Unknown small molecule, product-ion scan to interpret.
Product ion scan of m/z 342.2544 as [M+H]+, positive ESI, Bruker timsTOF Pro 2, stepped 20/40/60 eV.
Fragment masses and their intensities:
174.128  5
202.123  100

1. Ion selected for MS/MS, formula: C21H32N3O+
2. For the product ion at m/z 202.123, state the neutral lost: C8H16N2
3. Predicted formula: C21H31N3O
4. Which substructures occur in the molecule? amide; secondary amine; aniline nitrogen; benzene ring; piperidine
5. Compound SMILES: O=C(c1ccc(N2CCCCCC2)cc1)N(C1CCNCC1)C1CC1
